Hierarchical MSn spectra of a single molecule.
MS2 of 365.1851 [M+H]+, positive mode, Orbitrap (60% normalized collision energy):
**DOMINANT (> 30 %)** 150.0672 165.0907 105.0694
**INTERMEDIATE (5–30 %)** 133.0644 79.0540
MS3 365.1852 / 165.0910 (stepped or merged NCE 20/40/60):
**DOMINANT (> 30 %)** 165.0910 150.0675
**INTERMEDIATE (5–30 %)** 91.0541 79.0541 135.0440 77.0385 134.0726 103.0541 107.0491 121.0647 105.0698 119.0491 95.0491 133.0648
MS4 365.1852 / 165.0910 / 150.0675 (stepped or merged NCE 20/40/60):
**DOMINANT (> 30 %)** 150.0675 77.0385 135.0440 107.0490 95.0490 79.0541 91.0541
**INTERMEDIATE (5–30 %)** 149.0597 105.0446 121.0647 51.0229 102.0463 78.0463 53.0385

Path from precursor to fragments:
C22H25N2O3+, minus C12H12N2O gives C10H13O2+, minus CH3 gives C9H10O2+
Q: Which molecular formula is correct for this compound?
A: C22H24N2O3
Q: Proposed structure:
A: COc1ccc(CCn2c(C)nc(=O)c(-c3ccccc3)c2C)cc1OC
